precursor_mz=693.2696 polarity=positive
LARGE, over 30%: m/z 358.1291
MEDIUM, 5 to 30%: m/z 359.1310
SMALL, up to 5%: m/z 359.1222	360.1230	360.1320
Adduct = [2M+Na]+
Neutral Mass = 335.1401
Formula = C17H22ClN3O2
Instrument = Bruker timsTOF Pro 2
Collision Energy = stepped 20/40/60 eV
Ccs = 258.6
